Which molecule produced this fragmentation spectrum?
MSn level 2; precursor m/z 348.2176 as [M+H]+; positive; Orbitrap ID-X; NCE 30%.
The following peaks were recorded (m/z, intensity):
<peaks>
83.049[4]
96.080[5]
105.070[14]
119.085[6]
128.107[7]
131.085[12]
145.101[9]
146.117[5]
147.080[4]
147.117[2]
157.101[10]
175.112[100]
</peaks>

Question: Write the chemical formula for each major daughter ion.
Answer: 175.112 C12H15O+; 131.085 C10H11+; 105.070 C8H9+
Question: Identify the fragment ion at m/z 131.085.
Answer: C10H11+
Question: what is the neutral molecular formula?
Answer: C20H29NO4
Question: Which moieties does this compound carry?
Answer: amide; alcohol; methoxy; benzene ring; piperidine
Question: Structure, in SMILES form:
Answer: COCC1(O)CCN(C(=O)C2(c3ccc(C)cc3)CCOCC2)CC1
